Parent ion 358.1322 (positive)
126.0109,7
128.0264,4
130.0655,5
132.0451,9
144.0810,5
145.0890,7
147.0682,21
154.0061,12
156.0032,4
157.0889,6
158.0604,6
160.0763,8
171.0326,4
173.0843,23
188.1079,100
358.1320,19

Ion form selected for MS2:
[M+H]+
Formula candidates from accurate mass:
C19H20ClN3O2 (+1.5 ppm), C16H21ClFN3O3 (-1.7 ppm), C11H18F3N5O5 (-3.0 ppm); 73 CHNOPSFCl formulas within 10 ppm
Neutral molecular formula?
C19H20ClN3O2
Report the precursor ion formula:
C19H21ClN3O2+
Indicative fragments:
130.0655 = indolylmethyl (quinolinium)
How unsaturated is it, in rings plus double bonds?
11
Elucidated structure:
COc1ccc2[nH]cc(C(C)CNC(=O)c3cnc(C)cc3Cl)c2c1
Instrument:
Bruker timsTOF Pro 2
Which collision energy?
stepped 20/40/60 eV
Collision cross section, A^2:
175.7
